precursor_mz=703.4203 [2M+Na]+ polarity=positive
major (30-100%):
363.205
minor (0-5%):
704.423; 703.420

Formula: C21H28N2O2
Precursor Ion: C42H56N4NaO4+
Fragments: 363.205 C21H28N2NaO2+
Instrument: Bruker timsTOF Pro 2
Collision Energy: 20/40/60 eV combined
Ccs: 270.4
